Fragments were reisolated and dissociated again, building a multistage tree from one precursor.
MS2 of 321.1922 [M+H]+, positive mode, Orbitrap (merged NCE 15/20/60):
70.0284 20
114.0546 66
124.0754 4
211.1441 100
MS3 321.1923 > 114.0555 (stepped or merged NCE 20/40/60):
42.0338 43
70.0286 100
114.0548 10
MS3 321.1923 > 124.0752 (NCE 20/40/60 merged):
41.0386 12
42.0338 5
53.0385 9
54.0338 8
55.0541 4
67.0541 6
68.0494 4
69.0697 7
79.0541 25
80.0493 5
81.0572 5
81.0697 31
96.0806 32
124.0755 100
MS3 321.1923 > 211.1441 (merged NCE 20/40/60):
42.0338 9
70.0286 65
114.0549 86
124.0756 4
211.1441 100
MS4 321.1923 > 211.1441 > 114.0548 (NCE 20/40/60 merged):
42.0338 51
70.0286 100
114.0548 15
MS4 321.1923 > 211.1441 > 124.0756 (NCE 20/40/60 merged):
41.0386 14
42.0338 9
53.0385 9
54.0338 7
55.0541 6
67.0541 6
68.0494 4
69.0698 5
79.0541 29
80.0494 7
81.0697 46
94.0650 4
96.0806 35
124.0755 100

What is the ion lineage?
C16H25N4O3+ -(C11H17N3O)-> C5H8NO2+
C16H25N4O3+ -(C9H15N3O2)-> C7H10NO+
C16H25N4O3+ -(C5H6N2O)-> C11H19N2O2+ -(C6H11N)-> C5H8NO2+
C16H25N4O3+ -(C5H6N2O)-> C11H19N2O2+ -(C4H9NO)-> C7H10NO+
1. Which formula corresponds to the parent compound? C16H24N4O3
2. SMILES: Cc1cnc(OCC2CCCN(C(=O)N3CCOCC3)C2)nc1
